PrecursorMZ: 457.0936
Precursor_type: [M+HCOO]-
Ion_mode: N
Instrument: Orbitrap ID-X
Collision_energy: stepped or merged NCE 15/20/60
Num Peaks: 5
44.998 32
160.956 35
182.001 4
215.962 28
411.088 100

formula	C19H22Cl2N2O4
neutral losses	CH2O2 (formic acid from the adduct) to 411.088
smiles	CCOc1c(Cl)cc(C(=O)NCC(c2ccco2)N2CCOCC2)cc1Cl
